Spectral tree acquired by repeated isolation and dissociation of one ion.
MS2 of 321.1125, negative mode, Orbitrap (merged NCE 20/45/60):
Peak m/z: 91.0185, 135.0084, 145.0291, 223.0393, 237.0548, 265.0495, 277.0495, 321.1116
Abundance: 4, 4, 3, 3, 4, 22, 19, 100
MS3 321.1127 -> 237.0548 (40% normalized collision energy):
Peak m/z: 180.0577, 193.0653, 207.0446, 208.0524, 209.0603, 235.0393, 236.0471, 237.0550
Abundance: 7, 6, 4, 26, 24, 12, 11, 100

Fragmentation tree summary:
C20H17O4- -(C5H8O)-> C15H9O3-
adduct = [M-H]-
formula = C20H18O4
class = Isoflavonoids / Isoflav-2-enes
np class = Shikimates and Phenylpropanoids / Isoflavonoids
smiles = C(C)(C)=CCc1cc(-c2coc3cc(O)ccc3c2=O)ccc1O
name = Neobavaisoflavone
